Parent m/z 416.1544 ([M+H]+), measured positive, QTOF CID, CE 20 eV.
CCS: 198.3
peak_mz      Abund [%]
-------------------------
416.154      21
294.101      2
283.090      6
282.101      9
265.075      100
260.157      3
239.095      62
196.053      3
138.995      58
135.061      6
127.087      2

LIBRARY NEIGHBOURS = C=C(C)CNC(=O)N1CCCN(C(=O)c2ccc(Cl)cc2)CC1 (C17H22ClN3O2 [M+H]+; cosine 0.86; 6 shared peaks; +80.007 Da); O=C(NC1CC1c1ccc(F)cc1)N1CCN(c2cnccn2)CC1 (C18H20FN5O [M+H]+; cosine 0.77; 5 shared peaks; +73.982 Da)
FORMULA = C22H23ClFN3O2
RDBE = 12
SMILES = O=C(NC1CC1c1cccc(F)c1)N1CCCN(C(=O)c2ccc(Cl)cc2)CC1
NAME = 4-(4-chlorobenzoyl)-N-[(1R,2S)-2-(3-fluorophenyl)cyclopropyl]-1,4-diazepane-1-carboxamide
